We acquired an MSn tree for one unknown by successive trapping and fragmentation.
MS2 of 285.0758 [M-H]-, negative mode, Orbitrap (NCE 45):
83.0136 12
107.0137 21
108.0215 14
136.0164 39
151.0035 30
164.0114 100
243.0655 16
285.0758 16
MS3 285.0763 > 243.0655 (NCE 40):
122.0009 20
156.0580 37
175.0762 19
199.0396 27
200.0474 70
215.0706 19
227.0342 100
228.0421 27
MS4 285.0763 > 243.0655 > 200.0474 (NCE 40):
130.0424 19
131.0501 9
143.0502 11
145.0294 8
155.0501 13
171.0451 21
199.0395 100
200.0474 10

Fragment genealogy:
C16H13O5- -(C2H2O)-> C14H11O4- -(C2H3O)-> C12H8O3-
formula: C16H14O5
smiles: COc1ccc(C2CC(=O)c3c(O)cc(O)cc3O2)cc1
name: Isosakuranetin
reported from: Chromolaena odorata, Artemisia campestris and others
